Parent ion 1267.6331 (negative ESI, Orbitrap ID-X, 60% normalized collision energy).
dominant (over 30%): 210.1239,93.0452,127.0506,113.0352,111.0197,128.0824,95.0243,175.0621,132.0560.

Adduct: [M-H]-
Formula: C59H84N18O14
Fragments: 128.0824 C5H10N3O-, 127.0506 C5H7N2O2-, 113.0352 C4H5N2O2-, 111.0197 C4H3N2O2-, 93.0452 C5H5N2-
Class: Carboxylic acids and derivatives / Amino acids, peptides, and analogues
Groups: amide; lactam; phenol; alcohol; urea; guanidine; benzene ring
Smiles: CC(C)CC(NC(=O)C(COC(C)(C)C)NC(=O)C(Cc1ccc(O)cc1)NC(=O)C(CO)NC(=O)C(Cc1c[nH]c2ccccc12)NC(=O)C(Cc1cnc[nH]1)NC(=O)C1CCC(=O)N1)C(=O)NC(CCCN=C(N)N)C(=O)N1CCCC1C(=O)NNC(N)=O
Name: goserelin
